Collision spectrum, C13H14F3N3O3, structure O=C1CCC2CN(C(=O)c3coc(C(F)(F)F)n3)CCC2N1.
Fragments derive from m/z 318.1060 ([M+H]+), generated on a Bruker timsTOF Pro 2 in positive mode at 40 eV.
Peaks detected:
≤ 5 %: 273.085 / 257.053 / 193.023 / 182.006 / 136.001 / 121.066 / 120.081 / 109.065 / 94.066 / 91.055 / 77.040
5–30 %: 108.006 / 96.081 / 93.070
> 30 %: 259.069 / 163.996
CCS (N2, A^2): 164.6
